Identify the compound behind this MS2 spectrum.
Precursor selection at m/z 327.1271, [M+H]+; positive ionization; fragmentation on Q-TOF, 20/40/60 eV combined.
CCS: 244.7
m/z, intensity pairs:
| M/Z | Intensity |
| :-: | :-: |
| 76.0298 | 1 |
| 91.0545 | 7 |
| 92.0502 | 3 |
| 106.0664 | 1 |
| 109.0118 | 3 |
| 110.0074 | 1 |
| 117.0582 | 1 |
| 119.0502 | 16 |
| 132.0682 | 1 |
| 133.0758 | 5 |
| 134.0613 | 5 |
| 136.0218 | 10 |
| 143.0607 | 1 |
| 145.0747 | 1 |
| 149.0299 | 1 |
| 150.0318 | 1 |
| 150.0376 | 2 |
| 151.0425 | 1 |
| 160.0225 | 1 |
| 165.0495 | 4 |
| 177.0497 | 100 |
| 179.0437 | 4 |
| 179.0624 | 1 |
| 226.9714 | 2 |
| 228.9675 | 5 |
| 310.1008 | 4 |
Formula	C17H18N4OS
Smiles	Cn1cc(CNCc2cccc(C(N)=O)c2)c(-c2cccs2)n1
Name	3-[({[1-methyl-3-(thiophen-2-yl)-1H-pyrazol-4-yl]methyl}amino)methyl]benzamide
